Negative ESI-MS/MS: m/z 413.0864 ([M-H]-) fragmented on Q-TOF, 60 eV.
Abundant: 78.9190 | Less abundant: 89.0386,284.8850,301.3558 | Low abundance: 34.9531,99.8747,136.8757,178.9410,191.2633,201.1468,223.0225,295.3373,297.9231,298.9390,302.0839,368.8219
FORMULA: C21H23BrN2O2
FRAGMENTS: 89.0386 C7H5-, 78.9190 Br-
DIAGNOSTIC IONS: 78.9190 = bromide
SMILES: C1CN(C(=O)c2ccc(Br)cc2)CCC1C(=O)Nc1ccc(CC)cc1
